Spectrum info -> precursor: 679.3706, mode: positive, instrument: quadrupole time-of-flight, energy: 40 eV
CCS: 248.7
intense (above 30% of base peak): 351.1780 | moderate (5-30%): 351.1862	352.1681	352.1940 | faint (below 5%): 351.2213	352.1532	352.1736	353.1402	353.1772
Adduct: [2M+Na]+
Formula: C18H24N4O2
